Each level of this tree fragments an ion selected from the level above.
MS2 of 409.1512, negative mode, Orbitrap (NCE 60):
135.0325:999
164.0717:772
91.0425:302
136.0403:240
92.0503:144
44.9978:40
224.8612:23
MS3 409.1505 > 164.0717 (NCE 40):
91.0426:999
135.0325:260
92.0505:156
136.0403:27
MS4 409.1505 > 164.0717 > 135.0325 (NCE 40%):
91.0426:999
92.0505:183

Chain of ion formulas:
C21H21N4O5- -(C12H11N3O3)-> C9H10NO2- -(C2H5)-> C7H5NO2-
adduct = [M+HCOO]-
formula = C20H20N4O3
smiles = c1ccn(-c2ccc(CNC(=O)Nc3ccc(C(=O)OCC)cc3)cc2)n1
